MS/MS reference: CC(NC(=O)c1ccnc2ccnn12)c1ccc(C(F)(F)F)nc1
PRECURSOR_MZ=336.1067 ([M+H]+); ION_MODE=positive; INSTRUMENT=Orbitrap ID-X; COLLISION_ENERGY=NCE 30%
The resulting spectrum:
# Short [≤ 5 %]
145.0506
# Medium [5–30 %]
164.0453; 172.0568
# Tall [> 30 %]
163.0613; 174.0525
